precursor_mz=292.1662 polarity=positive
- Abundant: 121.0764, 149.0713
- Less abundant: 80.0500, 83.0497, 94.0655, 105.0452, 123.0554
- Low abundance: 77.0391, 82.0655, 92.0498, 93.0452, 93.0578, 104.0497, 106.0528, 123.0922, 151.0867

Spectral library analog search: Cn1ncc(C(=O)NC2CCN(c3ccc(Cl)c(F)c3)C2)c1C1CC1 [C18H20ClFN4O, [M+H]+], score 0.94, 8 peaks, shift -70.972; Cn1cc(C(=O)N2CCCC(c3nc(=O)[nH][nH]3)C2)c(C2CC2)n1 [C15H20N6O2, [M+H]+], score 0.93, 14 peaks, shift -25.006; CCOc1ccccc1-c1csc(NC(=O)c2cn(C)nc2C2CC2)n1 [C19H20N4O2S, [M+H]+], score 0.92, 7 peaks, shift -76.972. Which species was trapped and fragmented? [M+H]+. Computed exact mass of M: 291.1583. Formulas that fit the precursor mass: C12H22FN3O4 (-1.8 ppm), C15H21N3O3 (+2.2 ppm), C13H26NO4P (-3.5 ppm), C12H25N3O3S (-9.4 ppm); 14 CHNOPSFCl formulas within 10 ppm. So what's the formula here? C15H21N3O3. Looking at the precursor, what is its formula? C15H22N3O3+. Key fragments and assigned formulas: 149.0713 C8H9N2O+, 121.0764 C7H9N2+, 94.0655 C6H8N+, 83.0497 C5H7O+, 80.0500 C5H6N+. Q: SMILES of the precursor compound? Cn1ncc(C(=O)N2CCOC3(CCOC3)C2)c1C1CC1. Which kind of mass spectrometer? Bruker timsTOF Pro 2. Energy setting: 40 eV. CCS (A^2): 166.6.
